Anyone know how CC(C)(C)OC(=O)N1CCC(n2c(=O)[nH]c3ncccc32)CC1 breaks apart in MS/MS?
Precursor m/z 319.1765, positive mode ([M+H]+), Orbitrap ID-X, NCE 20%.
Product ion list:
strong (>30%): 263.1141
medium (5-30%): 245.1036 219.1243
weak (<5%): 136.0509
